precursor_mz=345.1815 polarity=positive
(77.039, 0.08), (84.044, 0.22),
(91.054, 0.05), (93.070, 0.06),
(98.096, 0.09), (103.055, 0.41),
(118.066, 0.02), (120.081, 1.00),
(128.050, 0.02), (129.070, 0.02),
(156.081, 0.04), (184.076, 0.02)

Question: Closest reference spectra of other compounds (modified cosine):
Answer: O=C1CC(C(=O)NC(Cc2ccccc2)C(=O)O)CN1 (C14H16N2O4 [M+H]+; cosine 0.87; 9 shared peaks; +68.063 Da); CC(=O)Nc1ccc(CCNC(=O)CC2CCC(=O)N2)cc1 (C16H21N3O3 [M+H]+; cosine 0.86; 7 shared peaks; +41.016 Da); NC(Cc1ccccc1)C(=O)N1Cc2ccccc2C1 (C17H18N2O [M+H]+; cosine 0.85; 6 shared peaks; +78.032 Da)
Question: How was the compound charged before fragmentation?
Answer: [M+H]+
Question: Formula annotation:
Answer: C19H24N2O4
Question: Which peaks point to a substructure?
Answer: 120.081 = phenylalanine immonium; 91.054 = benzyl/tropylium; 77.039 = phenyl
Question: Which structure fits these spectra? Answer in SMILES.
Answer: O=C(NC(Cc1ccccc1)C(=O)O)C1CC(=O)N(C2CCCC2)C1
Question: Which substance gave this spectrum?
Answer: (2R)-2-[(1-cyclopentyl-5-oxopyrrolidin-3-yl)formamido]-3-phenylpropanoic acid
Question: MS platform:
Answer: Bruker timsTOF Pro 2
Question: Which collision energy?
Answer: 60 eV
Question: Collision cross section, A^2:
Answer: 184.2
